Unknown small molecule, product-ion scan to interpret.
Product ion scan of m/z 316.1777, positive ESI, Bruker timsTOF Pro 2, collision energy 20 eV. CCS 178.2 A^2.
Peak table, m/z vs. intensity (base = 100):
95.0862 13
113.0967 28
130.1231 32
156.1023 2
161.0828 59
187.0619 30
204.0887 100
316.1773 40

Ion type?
[M+H]+
Note: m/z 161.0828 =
C8H9N4+
Formula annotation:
C16H21N5O2
Structure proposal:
CC1(CNC(=O)Nc2cnn(-c3ccccc3)n2)CCCCO1
